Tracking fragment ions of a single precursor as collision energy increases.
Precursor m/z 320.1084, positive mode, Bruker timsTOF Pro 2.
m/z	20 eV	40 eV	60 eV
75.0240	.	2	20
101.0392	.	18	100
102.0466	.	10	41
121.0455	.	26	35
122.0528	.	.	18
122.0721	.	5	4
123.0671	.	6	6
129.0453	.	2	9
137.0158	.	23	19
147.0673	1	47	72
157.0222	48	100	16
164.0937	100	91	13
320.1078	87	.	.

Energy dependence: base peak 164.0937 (C7H10N5+) at low CE -> 101.0392 (C8H5+) at high CE.
Question: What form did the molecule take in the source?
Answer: [M+H]+
Question: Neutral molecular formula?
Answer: C15H15ClFN5
Question: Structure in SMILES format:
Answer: Cc1nc(NC(C)c2ccc(F)cc2Cl)c2cnn(C)c2n1
